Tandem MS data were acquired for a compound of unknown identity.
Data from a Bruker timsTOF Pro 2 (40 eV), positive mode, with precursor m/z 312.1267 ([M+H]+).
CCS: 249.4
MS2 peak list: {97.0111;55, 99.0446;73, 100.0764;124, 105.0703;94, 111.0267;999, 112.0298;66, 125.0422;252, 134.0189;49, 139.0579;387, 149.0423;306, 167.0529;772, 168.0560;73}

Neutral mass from [M+H]+: 312.1267 - 1.0073 = 311.1194 Da.
Formula: C15H21NO4S, +0.9 ppm, RDBE 6 (one of 36 candidates at 10 ppm).
MS2 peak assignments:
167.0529 C9H11OS+, loss of C6H11NO3
149.0423 C9H9S+, loss of C6H13NO4
139.0579 C8H11S+, loss of C7H11NO4
125.0422 C7H9S+, loss of C8H13NO4
111.0267 C6H7S+, loss of C9H15NO4
100.0764 C5H10NO+, loss of C10H12O3S
99.0446 C5H7O2+, loss of C10H15NO2S
Bond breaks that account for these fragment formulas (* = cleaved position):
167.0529 *C(=O)CCCc1ccc(C)s1
139.0579 *CCCc1ccc(C)s1
125.0422 *CCc1ccc(C)s1
111.0267 *Cc1ccc(C)s1
The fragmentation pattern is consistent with Cc1ccc(CCCC(=O)NC2(C(=O)O)CCOCC2)s1, formula C15H21NO4S.
